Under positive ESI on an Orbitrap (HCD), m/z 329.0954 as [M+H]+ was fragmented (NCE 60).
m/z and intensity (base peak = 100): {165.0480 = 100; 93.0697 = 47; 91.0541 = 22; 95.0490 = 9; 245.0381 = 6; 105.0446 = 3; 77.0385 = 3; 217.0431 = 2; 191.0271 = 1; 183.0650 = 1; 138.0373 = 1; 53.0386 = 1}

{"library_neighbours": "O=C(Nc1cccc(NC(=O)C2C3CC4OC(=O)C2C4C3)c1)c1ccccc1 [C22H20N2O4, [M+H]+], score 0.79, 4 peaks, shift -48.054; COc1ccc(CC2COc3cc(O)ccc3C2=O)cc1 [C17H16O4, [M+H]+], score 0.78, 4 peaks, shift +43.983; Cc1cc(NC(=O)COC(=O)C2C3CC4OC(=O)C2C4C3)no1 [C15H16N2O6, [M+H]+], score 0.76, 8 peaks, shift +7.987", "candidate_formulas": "C17H16N2O3S (-0.1 ppm), C11H15F3N2O6 (-0.3 ppm), C12H19F2O6P (-1.9 ppm), C18H9FN6 (+2.6 ppm), C12H11F3N6O2 (-4.4 ppm); 37 CHNOPSFCl formulas within 5 ppm", "formula": "C17H16N2O3S", "smiles": "C1(=O)OC2CC3CC2C1C3C(=O)Nc1nc2ccc(C)cc2s1", "name": "N-(6-methyl-1,3-benzothiazol-2-yl)-2-oxohexahydro-2H-3,5-methanocyclopenta[b]furan-7-carboxamide"}
